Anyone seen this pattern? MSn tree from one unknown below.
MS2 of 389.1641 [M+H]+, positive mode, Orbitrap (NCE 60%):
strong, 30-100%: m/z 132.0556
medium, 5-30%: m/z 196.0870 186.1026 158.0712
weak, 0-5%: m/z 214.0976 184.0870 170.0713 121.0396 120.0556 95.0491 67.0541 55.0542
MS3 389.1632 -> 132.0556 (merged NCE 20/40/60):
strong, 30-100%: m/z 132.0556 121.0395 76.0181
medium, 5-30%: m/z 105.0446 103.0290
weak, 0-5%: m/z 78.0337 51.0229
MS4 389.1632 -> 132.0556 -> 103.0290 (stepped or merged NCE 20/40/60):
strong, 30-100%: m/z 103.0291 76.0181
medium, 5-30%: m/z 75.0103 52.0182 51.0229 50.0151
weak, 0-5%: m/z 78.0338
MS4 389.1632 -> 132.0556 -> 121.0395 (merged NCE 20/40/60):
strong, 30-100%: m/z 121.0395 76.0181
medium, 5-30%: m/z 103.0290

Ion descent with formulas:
C19H25N4O3S+ -(C12H19NO3S)-> C7H6N3+ -(CH3N)-> C6H3N2+
1. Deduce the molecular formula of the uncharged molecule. C19H24N4O3S
2. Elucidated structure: N#Cc1ccc(N2CCC(C(=O)N(C3CC3)C3CCS(=O)(=O)C3)CC2)nc1
